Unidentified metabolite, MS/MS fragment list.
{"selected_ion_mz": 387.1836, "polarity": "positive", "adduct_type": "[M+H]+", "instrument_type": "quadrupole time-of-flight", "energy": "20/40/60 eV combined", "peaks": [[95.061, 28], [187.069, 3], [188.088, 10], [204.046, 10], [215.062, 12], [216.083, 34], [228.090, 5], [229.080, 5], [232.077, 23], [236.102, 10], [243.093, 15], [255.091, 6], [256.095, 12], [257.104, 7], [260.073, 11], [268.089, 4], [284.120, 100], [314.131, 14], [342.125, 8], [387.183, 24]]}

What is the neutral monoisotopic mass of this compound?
386.1754
Ion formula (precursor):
C20H24FN4O3+
Which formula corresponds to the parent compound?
C20H23FN4O3
Suggested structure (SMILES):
C(C)N1C(=O)COC(C(=O)N2CCCc3c(F)cccc32)C1c1cnn(C)c1
